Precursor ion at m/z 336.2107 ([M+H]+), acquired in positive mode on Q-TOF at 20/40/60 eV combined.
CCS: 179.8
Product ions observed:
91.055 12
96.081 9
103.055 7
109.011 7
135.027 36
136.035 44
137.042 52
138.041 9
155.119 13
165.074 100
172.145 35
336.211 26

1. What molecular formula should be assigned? C18H29N3OS
2. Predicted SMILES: CCSc1ccccc1C(C)NC1CCN(CC(=O)NC)CC1
